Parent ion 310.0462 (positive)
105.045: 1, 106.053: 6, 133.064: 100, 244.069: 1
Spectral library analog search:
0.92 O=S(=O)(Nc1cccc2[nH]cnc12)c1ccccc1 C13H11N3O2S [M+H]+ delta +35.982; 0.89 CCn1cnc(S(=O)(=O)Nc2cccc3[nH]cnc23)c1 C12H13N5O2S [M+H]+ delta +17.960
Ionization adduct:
[M+H]+
Suggest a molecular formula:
C13H9F2N3O2S
Predicted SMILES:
O=S(=O)(Nc1cccc2[nH]cnc12)c1cc(F)cc(F)c1
MS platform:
Bruker timsTOF Pro 2
Energy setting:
40 eV
CCS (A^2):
164.6
